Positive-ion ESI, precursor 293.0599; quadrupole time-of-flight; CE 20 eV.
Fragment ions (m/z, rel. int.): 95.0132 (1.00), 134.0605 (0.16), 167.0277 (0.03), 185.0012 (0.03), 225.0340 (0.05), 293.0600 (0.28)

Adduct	[M+H]+
Formula	C13H12N2O4S
Name	methyl 2-(N-cyclopropylfuran-2-amido)-1,3-thiazole-5-carboxylate
Smiles	COC(=O)c1cnc(N(C(=O)c2ccco2)C2CC2)s1
